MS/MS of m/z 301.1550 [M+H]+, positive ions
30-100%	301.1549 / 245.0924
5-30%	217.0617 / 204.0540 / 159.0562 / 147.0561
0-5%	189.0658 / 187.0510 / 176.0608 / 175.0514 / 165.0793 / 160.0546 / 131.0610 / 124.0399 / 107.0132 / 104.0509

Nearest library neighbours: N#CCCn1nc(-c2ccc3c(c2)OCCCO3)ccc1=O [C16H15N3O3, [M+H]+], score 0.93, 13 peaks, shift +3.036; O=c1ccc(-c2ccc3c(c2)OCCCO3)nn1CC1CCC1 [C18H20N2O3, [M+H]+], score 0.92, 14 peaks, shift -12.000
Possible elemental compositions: C17H20N2O3 (+1.1 ppm), C10H26ClN4O2P (-1.6 ppm), C15H22F2N2S (+1.8 ppm); 32 CHNOPSFCl formulas within 10 ppm
Proposed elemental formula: C17H20N2O3
Interpreted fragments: 245.0924 C13H13N2O3+; 217.0617 C11H9N2O3+; 204.0540 C10H8N2O3+; 187.0510 C10H7N2O2+; 175.0514 C9H7N2O2+; 159.0562 C9H7N2O+; 131.0610 C8H7N2+
What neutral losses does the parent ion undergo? C4H8 (butene) to 245.0924
What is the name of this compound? 6-(3,4-dihydro-2H-1,5-benzodioxepin-7-yl)-2-(2-methylpropyl)-2,3-dihydropyridazin-3-one
Annotation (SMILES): C1CCOc2ccc(-c3ccc(=O)n(CC(C)C)n3)cc2O1
Instrument: Bruker timsTOF Pro 2
CE: 20/40/60 eV combined
Collision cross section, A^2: 175.8
